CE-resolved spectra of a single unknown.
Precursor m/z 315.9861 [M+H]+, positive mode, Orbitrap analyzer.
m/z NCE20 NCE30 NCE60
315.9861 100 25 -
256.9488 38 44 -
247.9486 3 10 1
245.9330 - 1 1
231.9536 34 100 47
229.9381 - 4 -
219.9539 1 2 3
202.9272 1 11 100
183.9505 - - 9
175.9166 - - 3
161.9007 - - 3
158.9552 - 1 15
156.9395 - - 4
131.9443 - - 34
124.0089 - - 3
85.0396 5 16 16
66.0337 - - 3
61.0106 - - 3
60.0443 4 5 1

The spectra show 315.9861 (C9H11BrN5OS+) as the strongest signal at low energy, with 202.9272 (C5H4BrN2S+) taking its place at high energy.
Question: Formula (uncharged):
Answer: C9H10BrN5OS
Question: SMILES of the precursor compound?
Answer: CSc1ncc(Br)c(NCc2nnc(C)o2)n1
